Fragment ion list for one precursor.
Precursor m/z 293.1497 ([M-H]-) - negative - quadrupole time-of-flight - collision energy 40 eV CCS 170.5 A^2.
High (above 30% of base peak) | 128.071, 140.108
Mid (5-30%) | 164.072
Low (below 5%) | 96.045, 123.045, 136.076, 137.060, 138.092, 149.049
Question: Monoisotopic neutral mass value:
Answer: 294.1580
Question: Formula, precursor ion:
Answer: C15H21N2O4-
Question: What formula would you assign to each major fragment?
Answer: 164.072 C9H10NO2-, 140.108 C8H14NO-, 128.071 C6H10NO2-
Question: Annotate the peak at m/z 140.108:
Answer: C8H14NO-
Question: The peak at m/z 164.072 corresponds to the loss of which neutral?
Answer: C6H11NO2
Question: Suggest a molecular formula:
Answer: C15H22N2O4
Question: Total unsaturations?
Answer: 6
Question: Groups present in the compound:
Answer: carboxylic acid, amide, piperidine
Question: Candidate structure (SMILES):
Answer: Cc1noc(C)c1CC(C)C(=O)N1CCCCC1C(=O)O
